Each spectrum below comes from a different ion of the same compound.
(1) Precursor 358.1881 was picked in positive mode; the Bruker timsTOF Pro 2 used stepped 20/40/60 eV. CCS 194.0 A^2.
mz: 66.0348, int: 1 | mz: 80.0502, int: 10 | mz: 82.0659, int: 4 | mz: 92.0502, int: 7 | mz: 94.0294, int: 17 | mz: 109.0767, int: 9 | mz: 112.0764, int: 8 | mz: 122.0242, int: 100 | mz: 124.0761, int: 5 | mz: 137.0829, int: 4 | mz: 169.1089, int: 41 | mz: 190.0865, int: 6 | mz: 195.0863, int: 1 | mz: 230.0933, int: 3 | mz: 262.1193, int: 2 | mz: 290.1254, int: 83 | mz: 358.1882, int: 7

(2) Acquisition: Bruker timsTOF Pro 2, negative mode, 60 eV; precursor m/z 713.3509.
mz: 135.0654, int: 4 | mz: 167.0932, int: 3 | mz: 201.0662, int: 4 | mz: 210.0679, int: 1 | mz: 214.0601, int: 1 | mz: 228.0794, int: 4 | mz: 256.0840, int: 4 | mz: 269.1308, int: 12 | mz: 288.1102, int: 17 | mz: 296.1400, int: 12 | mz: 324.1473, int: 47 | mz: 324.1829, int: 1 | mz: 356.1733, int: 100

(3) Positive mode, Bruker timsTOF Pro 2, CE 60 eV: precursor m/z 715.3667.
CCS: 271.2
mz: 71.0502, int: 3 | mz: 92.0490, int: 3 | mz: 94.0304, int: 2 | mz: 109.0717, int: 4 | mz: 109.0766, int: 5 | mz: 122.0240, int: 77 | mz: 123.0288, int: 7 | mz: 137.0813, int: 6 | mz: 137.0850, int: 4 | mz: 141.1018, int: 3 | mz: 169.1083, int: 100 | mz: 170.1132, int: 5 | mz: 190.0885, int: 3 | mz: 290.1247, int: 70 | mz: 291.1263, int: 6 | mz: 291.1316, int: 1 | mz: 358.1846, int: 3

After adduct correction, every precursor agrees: 357.1808 from 358.1881 as [M+H]+, 357.1791 from 713.3509 as [2M-H]-, 357.1797 from 715.3667 as [2M+H]+.
{"formula": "C18H23N5O3", "fragments": "from the [2M-H]- precursor, 356.1733 C18H22N5O3-, 324.1473 C17H18N5O2-, 288.1102 C13H14N5O3-, 269.1308 C16H17N2O2-, 256.0840 C12H10N5O2-", "smiles": "COC1CN(C(=O)c2ccc(OC3CCCC3)nc2)CC1c1c[nH]nn1"}
